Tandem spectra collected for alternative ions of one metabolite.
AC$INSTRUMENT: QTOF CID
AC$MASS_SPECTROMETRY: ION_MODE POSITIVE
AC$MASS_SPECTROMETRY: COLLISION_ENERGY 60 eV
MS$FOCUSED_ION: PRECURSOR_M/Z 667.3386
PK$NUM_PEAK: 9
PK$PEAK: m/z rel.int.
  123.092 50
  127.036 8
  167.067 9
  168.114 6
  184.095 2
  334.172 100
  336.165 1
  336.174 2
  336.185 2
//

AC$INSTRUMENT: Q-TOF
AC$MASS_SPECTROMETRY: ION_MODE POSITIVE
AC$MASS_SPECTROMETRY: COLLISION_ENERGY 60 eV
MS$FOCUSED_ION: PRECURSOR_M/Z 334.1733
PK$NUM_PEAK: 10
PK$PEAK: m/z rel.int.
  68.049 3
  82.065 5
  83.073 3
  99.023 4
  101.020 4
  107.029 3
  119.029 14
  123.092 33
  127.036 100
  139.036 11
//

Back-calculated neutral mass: 333.1657 from 667.3386 as [2M+H]+; 333.1660 from 334.1733 as [M+H]+.
{"formula": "C18H21F2N3O", "fragments": "from the [M+H]+ precursor, 139.036 C8H5F2+, 127.036 C7H5F2+, 123.092 C7H11N2+, 119.029 C8H4F+, 82.065 C5H8N+", "smiles": "Cc1n[nH]c(C)c1C(C)C(=O)NCC1(c2c(F)cccc2F)CC1", "name": "N-{[1-(2,6-difluorophenyl)cyclopropyl]methyl}-2-(3,5-dimethyl-1H-pyrazol-4-yl)propanamide"}
